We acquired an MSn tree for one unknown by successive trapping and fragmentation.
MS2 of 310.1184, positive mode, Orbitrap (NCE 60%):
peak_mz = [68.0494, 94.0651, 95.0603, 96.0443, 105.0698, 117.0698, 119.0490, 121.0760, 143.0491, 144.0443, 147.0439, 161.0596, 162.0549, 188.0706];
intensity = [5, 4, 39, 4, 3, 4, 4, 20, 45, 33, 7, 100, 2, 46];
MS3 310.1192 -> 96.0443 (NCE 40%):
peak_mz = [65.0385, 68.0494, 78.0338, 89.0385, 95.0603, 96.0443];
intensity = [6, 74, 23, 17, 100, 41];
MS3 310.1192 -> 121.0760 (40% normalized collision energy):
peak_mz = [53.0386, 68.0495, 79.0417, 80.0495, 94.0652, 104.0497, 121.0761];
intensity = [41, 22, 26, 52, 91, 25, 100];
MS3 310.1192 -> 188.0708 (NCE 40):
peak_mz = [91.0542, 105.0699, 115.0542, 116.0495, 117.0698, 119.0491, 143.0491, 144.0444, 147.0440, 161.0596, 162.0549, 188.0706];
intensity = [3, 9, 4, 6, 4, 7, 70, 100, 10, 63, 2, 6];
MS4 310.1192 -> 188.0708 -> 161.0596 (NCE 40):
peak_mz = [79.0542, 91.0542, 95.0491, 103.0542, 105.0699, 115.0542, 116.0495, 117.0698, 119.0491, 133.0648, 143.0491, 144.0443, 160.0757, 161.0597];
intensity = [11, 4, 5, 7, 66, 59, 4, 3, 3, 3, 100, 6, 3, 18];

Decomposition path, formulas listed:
C17H16N3O3+ -(C10H7NO3)-> C7H9N2+
C17H16N3O3+ -(C6H6N2O)-> C11H10NO2+ -(CHN)-> C10H9O2+
adduct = [M+H]+
formula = C17H15N3O3
smiles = c12ccc(C)cc1C(=O)N(C(C)C(=O)Nc1cccnc1)C2=O
